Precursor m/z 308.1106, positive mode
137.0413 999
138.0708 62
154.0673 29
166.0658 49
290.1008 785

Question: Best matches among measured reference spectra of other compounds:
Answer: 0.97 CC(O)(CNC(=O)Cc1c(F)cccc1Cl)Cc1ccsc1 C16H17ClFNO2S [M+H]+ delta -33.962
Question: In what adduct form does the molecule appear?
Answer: [M+H]+
Question: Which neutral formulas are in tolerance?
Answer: C19H17NOS (+0.8 ppm), C16H18FNO2S (-2.9 ppm), C10H18ClN5O4 (-4.6 ppm), C13H20Cl2FN3 (+4.9 ppm); 20 CHNOPSFCl formulas within 5 ppm
Question: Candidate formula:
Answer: C16H18FNO2S
Question: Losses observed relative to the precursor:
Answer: H2O (water) to 290.1008
Question: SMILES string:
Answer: CC(O)(CNC(=O)Cc1ccc(F)cc1)Cc1ccsc1
Question: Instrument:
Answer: Orbitrap ID-X
Question: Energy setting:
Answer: 15% (normalized)
